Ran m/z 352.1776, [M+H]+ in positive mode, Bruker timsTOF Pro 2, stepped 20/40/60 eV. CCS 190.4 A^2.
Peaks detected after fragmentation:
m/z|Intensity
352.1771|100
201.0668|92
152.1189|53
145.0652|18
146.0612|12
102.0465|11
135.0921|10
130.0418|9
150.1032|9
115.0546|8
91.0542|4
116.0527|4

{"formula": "C19H21N5O2", "smiles": "COc1cccc(-c2cc(C(=O)N3CCC(c4ncc[nH]4)CC3)[nH]n2)c1"}
